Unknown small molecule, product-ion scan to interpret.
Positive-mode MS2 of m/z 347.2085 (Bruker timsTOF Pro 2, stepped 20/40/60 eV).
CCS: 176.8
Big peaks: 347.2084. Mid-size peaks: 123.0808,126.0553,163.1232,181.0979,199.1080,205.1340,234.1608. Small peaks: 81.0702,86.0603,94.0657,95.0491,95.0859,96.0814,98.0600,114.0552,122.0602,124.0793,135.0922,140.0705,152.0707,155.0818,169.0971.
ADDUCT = [M+H]+
FORMULA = C18H26N4O3
SMILES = CNC(=O)C1CC(=O)N(C2CN(C(=O)CC3(C#N)CCCCC3)C2)C1
